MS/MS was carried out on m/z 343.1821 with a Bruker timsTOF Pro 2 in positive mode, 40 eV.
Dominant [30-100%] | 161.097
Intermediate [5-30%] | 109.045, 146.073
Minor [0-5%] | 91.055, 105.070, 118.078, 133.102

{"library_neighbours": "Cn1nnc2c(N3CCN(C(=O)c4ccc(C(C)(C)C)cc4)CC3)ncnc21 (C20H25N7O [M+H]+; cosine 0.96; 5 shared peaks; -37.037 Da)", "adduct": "[M+H]+", "formula": "C20H23FN2O2", "fragments": "133.102 C10H13+, 109.045 C7H6F+", "diagnostic_ions": "109.045 = fluorobenzyl, 91.055 = benzyl/tropylium", "smiles": "CC(C)(C)c1ccc(C(=O)NCC(=O)NCc2ccc(F)cc2)cc1"}
